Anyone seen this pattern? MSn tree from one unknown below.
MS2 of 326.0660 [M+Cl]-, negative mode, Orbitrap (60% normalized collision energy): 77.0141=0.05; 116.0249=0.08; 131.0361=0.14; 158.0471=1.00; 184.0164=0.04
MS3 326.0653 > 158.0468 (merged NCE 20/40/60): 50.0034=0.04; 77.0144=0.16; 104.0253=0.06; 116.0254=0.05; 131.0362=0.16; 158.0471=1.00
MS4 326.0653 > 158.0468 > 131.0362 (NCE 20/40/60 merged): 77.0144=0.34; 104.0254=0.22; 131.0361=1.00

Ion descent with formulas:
C12H13ClN5O4- -(C5H9ClO4)-> C7H4N5- -(CHN)-> C6H3N4-
- Which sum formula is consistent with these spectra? C12H13N5O4
- Chemical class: Nucleosides, nucleotides, and analogues > Pyrrolopyrimidine nucleosides and nucleotides
- State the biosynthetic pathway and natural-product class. Carbohydrates / Nucleosides
- Inferred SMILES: OC1C(CO)OC(n2cc(C#N)c3c(N)ncnc32)C1O
- Compound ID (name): Toyocamycin
